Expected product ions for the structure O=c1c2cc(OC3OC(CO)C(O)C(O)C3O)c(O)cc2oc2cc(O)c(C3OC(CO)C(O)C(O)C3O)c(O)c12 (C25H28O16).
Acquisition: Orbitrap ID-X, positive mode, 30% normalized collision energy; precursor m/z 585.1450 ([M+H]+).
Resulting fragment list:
abundant (above 30% of base peak): 273.0396 [C14H9O6+] 303.0500 [C15H11O7+] 327.0500 [C17H11O7+] 369.0603 [C19H13O8+] 387.0709 [C19H15O9+]
less abundant (5-30%): 261.0395 [C13H9O6+] 285.0394 [C15H9O6+] 339.0497 [C18H11O7+] 351.0496 [C19H11O7+] 357.0601 [C18H13O8+] 405.0815 [C19H17O10+] 435.0920 [C20H19O11+] 465.1027 [C21H21O12+] 489.1022 [C23H21O12+] 519.1122 [C24H23O13+] 549.1236 [C25H25O14+]
low abundance (below 5%): 301.0348 [C15H9O7+] 341.0653 [C18H13O7+] 423.0917 [C19H19O11+] 531.1130 [C25H23O13+]
